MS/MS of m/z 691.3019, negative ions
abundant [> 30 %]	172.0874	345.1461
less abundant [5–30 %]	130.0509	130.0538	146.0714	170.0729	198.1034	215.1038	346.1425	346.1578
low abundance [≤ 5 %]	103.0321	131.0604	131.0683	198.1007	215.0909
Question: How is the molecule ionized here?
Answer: [2M-H]-
Question: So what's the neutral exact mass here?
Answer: 346.1542
Question: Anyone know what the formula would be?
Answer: C19H18N6O
Question: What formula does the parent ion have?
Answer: C38H35N12O2-
Question: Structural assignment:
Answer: N#Cc1ccc(C(=O)N2CCN(Cc3nc4ccccc4[nH]3)CC2)nc1
Question: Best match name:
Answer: 6-{4-[(1H-1,3-benzodiazol-2-yl)methyl]piperazine-1-carbonyl}pyridine-3-carbonitrile
Question: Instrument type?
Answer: Bruker timsTOF Pro 2
Question: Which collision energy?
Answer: 60 eV
Question: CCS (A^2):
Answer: 255.0
